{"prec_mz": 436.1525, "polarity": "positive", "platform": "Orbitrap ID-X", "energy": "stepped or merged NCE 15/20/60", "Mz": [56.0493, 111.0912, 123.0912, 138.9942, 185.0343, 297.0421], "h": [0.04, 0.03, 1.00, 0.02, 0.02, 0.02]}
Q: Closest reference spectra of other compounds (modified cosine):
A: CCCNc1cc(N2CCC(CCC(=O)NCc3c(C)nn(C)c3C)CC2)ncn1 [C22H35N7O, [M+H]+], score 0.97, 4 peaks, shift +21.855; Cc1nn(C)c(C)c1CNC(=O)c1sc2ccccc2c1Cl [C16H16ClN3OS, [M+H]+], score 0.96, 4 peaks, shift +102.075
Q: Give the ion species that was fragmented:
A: [M+H]+
Q: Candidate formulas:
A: C21H23F6NS (-0.7 ppm), C23H22ClN5O2 (-2.3 ppm), C18H19F2N7O4 (-3.3 ppm), C20H22F5NO4 (-3.9 ppm); 99 CHNOPSFCl formulas within 5 ppm
Q: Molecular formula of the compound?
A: C23H22ClN5O2
Q: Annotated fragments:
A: 123.0912 C7H11N2+, 111.0912 C6H11N2+
Q: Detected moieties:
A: amide, benzene ring, indole, pyrazole, aryl chloride
Q: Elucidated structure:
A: Cc1nn(C)c(C)c1CNC(=O)c1[nH]c2ccccc2c1NC(=O)c1ccc(Cl)cc1
